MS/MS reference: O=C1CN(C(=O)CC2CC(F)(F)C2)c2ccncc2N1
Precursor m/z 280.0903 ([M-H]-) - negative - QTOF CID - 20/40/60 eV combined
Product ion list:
Major [>30%] | 118.041 [C6H4N3-]	148.052 [C7H6N3O-]	280.090 [C13H12F2N3O2-]
Moderate [5-30%] | 133.029	134.036 [C6H4N3O-]	146.036 [C7H4N3O-]
Minor [<5%] | 120.056 [C6H6N3-]
